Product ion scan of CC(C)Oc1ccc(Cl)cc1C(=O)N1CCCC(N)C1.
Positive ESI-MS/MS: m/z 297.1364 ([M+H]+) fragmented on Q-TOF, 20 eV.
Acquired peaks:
84.0809|0.41;101.1074|0.05;154.9901|0.28;179.0268|0.10;197.0370|0.96;238.0640|0.48;255.0901|1.00;280.1112|0.29;297.1375|0.66
